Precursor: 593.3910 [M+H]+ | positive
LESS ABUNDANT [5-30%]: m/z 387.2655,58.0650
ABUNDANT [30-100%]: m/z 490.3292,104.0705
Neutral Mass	592.3836
Formula	C31H52N4O7
Precursor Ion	C31H53N4O7+
Fragments	490.3292 C27H44N3O5+; 387.2655 C23H35N2O3+; 104.0705 C4H10NO2+; 58.0650 C3H8N+
Smiles	CCCCCCCCCCCCCC(=O)NC(COC(=O)CN(C)C)C(OC(=O)CN(C)C)c1ccc([N+](=O)[O-])cc1
Instrument	Orbitrap ID-X
Collision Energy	NCE 20%
